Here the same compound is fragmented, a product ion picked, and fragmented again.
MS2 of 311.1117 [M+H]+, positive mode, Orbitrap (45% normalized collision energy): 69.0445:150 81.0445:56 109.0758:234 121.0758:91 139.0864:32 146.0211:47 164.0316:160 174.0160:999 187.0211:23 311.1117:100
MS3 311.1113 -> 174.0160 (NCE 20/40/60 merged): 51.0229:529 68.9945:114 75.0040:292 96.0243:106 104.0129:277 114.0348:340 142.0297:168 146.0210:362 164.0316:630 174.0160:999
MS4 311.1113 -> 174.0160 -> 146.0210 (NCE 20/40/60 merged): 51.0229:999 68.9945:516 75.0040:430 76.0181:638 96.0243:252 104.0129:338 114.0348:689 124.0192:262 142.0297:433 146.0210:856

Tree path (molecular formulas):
C14H14F3N4O+ -(C7H11N3)-> C7H3F3NO+ -(CO)-> C6H3F3N+
Formula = C14H13F3N4O
Smiles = O=C(c1ccc(C(F)(F)F)nc1)N1CC(Cn2ccnc2)C1
Name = 5-{3-[(1H-imidazol-1-yl)methyl]azetidine-1-carbonyl}-2-(trifluoromethyl)pyridine
